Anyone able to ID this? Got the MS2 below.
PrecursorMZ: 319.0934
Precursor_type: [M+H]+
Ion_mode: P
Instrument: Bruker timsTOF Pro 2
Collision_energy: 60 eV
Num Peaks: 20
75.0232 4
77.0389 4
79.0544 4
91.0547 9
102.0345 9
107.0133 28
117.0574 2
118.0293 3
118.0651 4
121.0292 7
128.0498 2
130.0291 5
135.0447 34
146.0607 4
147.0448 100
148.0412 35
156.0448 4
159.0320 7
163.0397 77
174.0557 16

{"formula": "C15H14N2O6", "name": "(2R)-2-{[5-(2,3-dihydro-1,4-benzodioxin-6-yl)-1,3-oxazol-4-yl]formamido}propanoic acid", "smiles": "C(=O)(O)C(C)NC(=O)c1ncoc1-c1ccc2c(c1)OCCO2"}
